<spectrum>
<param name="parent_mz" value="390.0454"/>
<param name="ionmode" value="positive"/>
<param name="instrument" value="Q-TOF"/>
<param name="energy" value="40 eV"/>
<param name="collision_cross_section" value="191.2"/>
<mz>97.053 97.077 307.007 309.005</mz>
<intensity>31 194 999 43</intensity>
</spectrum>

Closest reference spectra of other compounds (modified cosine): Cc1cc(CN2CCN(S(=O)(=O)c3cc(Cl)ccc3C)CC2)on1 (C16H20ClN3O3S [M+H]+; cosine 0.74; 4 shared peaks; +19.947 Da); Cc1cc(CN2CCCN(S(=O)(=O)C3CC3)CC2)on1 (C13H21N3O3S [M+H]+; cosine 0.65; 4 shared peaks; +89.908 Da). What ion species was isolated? [M+H]+. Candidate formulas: C15H17Cl2N3O3S (+3.5 ppm), C18H7N5O6 (-3.9 ppm), C16H18Cl2NO4P (+7.9 ppm); 196 CHNOPSFCl formulas within 10 ppm. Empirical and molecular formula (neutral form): C15H17Cl2N3O3S. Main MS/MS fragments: 307.007 C11H13Cl2N2O2S+, 97.077 C5H9N2+, 97.053 C5H7NO+. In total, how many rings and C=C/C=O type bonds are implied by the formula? 8. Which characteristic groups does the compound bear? tertiary amine, sulfonamide, benzene ring, piperazine, aryl chloride. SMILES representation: Cc1cc(CN2CCN(S(=O)(=O)c3ccc(Cl)c(Cl)c3)CC2)no1. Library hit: 1-(3,4-dichlorobenzenesulfonyl)-4-[(5-methyl-1,2-oxazol-3-yl)methyl]piperazine.
